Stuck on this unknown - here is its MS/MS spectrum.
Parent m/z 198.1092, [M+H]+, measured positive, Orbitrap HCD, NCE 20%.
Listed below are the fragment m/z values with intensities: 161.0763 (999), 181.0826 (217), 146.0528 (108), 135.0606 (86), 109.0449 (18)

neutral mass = 197.1016
neutral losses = H3N (ammonia) to 181.0826
formula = C11H13F2N
rdbe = 5
name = Mofegiline
smiles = C(=CF)(CN)CCc1ccc(F)cc1
